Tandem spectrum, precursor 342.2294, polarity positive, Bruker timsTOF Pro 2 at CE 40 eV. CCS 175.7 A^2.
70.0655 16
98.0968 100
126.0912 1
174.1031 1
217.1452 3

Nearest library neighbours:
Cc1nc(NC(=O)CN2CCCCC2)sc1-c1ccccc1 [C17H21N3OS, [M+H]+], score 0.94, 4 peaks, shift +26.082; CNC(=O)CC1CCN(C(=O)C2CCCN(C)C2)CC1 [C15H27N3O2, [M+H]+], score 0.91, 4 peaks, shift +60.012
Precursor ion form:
[M+H]+
Anyone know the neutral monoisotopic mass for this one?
341.2216
Possible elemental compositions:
C19H27N5O (+1.7 ppm), C19H35NS2 (+3.0 ppm), C18H32ClN3O (-3.7 ppm), C13H32ClN5O3 (+8.1 ppm), C19H32FNOS (+9.6 ppm); 18 CHNOPSFCl formulas within 10 ppm
Best-fit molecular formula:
C19H27N5O
Any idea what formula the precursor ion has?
C19H28N5O+
Any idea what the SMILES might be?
CN(C)C1(C(=O)N2CCCN(c3nc4ccccc4[nH]3)CC2)CCC1
Can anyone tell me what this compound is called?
1-[4-(1H-1,3-benzodiazol-2-yl)-1,4-diazepane-1-carbonyl]-N,N-dimethylcyclobutan-1-amine
